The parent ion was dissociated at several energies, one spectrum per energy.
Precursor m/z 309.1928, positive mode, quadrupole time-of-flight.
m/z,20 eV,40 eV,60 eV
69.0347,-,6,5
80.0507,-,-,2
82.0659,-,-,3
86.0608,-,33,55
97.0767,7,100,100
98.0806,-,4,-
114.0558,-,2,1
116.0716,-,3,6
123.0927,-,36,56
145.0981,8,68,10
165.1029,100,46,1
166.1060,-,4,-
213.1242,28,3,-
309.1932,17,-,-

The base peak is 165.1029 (C9H13N2O+) when the collision energy is low and 97.0767 (C5H9N2+) when it is high.
ADDUCT: [M+H]+
FRAGMENTS: 213.1242 C10H17N2O3+, 165.1029 C9H13N2O+, 145.0981 C6H13N2O2+, 123.0927 C7H11N2+, 97.0767 C5H9N2+, 86.0608 C4H8NO+
FORMULA: C15H24N4O3
SMILES: CNC(=O)C1CN(C(=O)CC(C)n2nc(C)cc2C)CCO1
